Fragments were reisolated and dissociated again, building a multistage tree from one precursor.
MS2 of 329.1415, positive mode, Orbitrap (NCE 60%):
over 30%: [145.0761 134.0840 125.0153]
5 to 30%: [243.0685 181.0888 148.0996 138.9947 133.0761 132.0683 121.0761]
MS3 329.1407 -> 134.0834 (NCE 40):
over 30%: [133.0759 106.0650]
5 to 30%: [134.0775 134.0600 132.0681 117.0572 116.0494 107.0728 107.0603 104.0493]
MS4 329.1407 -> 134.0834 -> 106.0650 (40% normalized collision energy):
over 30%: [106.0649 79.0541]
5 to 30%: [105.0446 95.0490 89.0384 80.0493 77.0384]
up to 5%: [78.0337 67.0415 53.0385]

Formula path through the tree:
C19H22ClN2O+ -(C11H12ClO)-> C8H10N2+ -(CH2N)-> C7H8N+
adduct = [M+H]+
formula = C19H21ClN2O
smiles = CC1CCN(c2cc(N)cc(C(=O)c3ccc(Cl)cc3)c2)CC1
